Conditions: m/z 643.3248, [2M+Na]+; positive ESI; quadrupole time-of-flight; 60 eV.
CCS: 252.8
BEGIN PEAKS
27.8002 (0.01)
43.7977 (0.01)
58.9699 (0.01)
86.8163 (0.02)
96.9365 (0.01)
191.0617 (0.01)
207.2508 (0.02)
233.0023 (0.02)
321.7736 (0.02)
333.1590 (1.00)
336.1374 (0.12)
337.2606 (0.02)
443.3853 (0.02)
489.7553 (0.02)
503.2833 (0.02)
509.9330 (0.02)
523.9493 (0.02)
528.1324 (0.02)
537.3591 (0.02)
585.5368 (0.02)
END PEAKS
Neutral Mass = 310.1681
Formula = C19H22N2O2
Precursor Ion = C38H44N4NaO4+
Smiles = COc1cccc(C2CC2C(=O)N(C)Cc2cccc(C)n2)c1
